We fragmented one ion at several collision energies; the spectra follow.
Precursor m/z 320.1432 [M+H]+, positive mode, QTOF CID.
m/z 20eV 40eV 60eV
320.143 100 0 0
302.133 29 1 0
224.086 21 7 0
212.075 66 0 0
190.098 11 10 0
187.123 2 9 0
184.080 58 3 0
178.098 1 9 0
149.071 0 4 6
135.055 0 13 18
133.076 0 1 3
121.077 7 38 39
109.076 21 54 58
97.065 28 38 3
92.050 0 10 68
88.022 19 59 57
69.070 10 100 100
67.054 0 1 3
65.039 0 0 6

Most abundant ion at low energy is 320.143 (C16H22N3O2S+); at high energy it is 69.070 (C5H9+).
{"formula": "C16H21N3O2S", "smiles": "Cc1cccc(NC(=O)C2CSCN2C(=O)C2CCCC2)n1", "name": "3-cyclopentanecarbonyl-N-(6-methylpyridin-2-yl)-1,3-thiazolidine-4-carboxamide"}
